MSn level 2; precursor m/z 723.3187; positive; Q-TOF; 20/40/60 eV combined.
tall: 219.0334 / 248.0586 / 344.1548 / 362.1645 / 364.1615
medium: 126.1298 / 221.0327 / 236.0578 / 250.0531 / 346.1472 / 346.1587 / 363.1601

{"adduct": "[2M+H]+", "formula": "C19H24ClN3O2", "smiles": "CCCC1(O)CCN(C(=O)c2nc(-c3cccc(Cl)c3)[nH]c2C)CC1", "name": "1-[2-(3-chlorophenyl)-5-methyl-1H-imidazole-4-carbonyl]-4-propylpiperidin-4-ol"}
